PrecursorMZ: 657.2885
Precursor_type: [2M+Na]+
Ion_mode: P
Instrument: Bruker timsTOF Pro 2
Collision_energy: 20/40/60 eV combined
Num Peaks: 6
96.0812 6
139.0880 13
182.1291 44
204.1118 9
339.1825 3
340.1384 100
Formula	C15H19N5O3
Precursor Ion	C30H38N10NaO6+
Fragments	340.1384 C15H19N5NaO3+; 182.1291 C9H16N3O+; 139.0880 C7H11N2O+
Smiles	O=C1NCCN1C1CCN(Cc2nc(-c3ccoc3)no2)CC1
